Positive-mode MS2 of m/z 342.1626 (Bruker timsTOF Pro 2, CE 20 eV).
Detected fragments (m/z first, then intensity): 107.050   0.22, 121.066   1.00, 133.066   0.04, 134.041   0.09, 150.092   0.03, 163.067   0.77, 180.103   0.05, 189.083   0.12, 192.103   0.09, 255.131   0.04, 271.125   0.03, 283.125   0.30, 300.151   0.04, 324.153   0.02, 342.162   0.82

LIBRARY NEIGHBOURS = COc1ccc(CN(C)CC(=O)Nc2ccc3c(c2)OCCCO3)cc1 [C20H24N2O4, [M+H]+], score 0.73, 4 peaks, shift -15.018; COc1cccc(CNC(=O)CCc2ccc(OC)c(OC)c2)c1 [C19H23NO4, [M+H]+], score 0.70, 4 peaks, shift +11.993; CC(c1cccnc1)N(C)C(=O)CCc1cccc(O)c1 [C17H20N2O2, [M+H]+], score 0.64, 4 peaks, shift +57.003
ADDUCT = [M+H]+
CANDIDATE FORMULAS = C10H23N5O8 (+1.9 ppm), C13H22F3N3O4 (-2.7 ppm), C19H20FN3O2 (+4.0 ppm), C16H21F6N (-7.3 ppm), C9H24FN9S2 (-7.9 ppm); 45 CHNOPSFCl formulas within 10 ppm
FORMULA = C19H20FN3O2
SMILES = CC(=O)NCc1ccc(C2CCCN2Cc2ccc(C#N)cc2F)o1
NAME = N-[(5-{1-[(4-cyano-2-fluorophenyl)methyl]pyrrolidin-2-yl}furan-2-yl)methyl]acetamide
